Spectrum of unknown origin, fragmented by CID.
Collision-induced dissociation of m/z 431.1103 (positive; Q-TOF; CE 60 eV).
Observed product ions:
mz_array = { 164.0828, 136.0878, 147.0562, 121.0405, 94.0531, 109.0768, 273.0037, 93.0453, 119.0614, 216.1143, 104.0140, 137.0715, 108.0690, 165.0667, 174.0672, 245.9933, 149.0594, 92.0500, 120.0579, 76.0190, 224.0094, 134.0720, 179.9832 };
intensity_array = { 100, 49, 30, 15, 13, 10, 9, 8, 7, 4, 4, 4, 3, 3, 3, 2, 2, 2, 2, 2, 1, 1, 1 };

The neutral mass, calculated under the [M+H]+ assumption, is 431.1103 - 1.0073 = 430.1030 Da.
Accurate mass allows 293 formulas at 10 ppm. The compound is C18H18ClF3N4O3 (+2.5 ppm, 10 rings plus double bonds).
MS2 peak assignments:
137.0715 C7H9N2O+, loss of C11H10ClF3N2O2
94.0531 C5H6N2+, loss of C13H13ClF3N2O3
93.0453 C5H5N2+, loss of C13H14ClF3N2O3
Putative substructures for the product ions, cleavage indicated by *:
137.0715 *CNC(=O)c1ccnc(*)c1
94.0531 *Nc1cc(*)ccn1
93.0453 *Nc1cc(*)ccn1
Pretty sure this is O=C(NCCOc1ncc(C(F)(F)F)cc1Cl)c1ccnc(NC(=O)C(C)C)c1 - formula checks out as C18H18ClF3N4O3.
